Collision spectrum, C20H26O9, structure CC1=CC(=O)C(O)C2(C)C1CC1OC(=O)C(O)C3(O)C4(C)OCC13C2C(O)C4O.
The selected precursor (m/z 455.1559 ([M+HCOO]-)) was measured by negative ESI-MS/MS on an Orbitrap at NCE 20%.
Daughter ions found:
	44.9978 ... 3% "CHO2-"
	143.0345 ... 2%
	271.1329 ... 5% "C17H19O3-"
	289.1436 ... 5% "C17H21O4-"
	347.1483 ... 6% "C19H23O6-"
	361.1279 ... 2% "C19H21O7-"
	373.1293 ... 3% "C20H21O7-"
	391.1387 ... 55% "C20H23O8-"
	409.1492 ... 100% "C20H25O9-"
